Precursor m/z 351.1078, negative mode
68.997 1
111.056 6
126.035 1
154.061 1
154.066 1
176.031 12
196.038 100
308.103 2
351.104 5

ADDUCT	[M-H]-
FORMULA	C16H15F3N4O2
SMILES	NC(=O)N1CCC(NC(=O)c2cnc3ccccc3c2C(F)(F)F)C1
INSTRUMENT	Bruker timsTOF Pro 2
COLLISION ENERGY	20/40/60 eV combined
CCS	178.6
